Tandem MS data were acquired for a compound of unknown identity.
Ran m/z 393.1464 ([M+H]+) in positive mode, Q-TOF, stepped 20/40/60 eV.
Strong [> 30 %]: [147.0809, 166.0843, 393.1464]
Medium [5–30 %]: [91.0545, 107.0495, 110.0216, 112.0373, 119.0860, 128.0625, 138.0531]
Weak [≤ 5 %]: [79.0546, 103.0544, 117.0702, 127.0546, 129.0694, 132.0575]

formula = C17H23F3N2O3S
smiles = O=S(=O)(CCc1ccc2c(c1)CCO2)NC1CCN(CC(F)(F)F)CC1
